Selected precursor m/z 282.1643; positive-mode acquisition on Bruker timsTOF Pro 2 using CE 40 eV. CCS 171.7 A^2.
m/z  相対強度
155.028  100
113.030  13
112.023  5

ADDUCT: [M+H]+
NEUTRAL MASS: 281.1562
FRAGMENTS: 155.028 C6H7N2OS+, 113.030 C5H7NS+, 112.023 C5H6NS+
FORMULA: C14H23N3OS
GROUPS: urea; thiazole
SMILES: C1CC1N(C(=O)NCc1cnc(C)s1)C(C)C(C)C
